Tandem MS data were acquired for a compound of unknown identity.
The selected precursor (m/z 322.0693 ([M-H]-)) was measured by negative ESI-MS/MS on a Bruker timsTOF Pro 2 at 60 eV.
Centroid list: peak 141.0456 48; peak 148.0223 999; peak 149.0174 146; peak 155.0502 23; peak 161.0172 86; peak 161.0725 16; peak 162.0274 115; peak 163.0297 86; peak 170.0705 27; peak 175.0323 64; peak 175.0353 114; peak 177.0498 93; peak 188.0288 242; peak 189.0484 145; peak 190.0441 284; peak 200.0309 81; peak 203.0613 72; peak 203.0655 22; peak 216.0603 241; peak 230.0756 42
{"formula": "C14H17N3O2S2", "smiles": "CSCCC(Nc1ncnc2sc3c(c12)CCC3)C(=O)O"}
